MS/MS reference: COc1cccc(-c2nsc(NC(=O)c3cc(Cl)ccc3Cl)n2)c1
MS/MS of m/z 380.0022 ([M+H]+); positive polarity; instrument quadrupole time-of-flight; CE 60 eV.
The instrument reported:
Mass,Abund
172.9591,100
144.9612,93
108.9848,20
176.9333,5
141.9647,3
74.0164,2
CCS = 186.6
